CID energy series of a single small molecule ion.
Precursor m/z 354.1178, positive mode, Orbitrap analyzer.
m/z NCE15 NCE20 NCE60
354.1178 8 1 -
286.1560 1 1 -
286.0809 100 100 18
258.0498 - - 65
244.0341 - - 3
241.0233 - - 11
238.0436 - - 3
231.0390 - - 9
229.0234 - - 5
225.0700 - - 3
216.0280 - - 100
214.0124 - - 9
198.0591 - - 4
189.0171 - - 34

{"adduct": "[M+H]+", "fragments": "286.0809 C15H13FN3S+, 258.0498 C13H9FN3S+, 241.0233 C13H6FN2S+", "formula": "C18H16FN5S", "smiles": "Fc1ccc(-c2csc3ncnc(NCCCn4ccnc4)c23)cc1"}
